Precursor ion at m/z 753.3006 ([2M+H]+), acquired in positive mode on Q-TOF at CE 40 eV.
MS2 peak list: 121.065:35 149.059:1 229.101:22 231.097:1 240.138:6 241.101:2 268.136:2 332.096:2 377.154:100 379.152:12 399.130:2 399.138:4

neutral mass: 376.1457
precursor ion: C38H49N4O8S2+
fragments: 240.138 C16H18NO+; 121.065 C8H9O+
formula: C19H24N2O4S
rdbe: 9
groups: amide, methoxy, sulfonamide, benzene ring
smiles: COc1ccccc1CC(=O)Nc1cc(S(=O)(=O)N(C)C)cc(C)c1C
